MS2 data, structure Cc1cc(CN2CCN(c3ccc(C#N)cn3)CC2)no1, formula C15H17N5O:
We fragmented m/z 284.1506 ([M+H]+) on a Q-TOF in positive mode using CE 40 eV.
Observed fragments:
82.066:4 103.030:12 119.061:6 120.058:3 130.041:3 144.057:7 146.072:63 157.065:4 158.071:3 170.072:4 171.069:2 172.088:100 186.091:6 201.114:7
